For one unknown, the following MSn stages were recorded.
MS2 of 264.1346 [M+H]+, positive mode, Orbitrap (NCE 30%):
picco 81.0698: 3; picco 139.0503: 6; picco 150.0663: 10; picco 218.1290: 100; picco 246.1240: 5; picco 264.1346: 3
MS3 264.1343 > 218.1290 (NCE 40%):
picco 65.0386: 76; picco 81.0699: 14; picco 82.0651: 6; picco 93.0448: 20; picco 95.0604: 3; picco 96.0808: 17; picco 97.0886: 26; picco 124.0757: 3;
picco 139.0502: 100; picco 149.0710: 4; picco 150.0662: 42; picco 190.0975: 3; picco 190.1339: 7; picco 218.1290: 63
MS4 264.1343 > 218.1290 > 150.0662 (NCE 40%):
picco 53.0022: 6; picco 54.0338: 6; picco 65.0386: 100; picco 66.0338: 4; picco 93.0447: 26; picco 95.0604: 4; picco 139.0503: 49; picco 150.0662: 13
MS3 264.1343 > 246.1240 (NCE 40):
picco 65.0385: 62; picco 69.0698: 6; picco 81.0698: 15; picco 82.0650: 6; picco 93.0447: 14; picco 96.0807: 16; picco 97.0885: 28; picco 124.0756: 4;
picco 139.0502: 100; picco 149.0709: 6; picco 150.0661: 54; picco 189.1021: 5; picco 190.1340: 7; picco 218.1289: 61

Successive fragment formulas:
C13H18N3O3+ -(CH2O2)-> C12H16N3O+ -(C5H8)-> C7H8N3O+
C13H18N3O3+ -(H2O)-> C13H16N3O2+
Q: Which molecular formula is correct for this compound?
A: C13H17N3O3
Q: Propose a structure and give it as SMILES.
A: Cc1ccc(C(=O)N2CCCC(C)(C(=O)O)C2)nn1
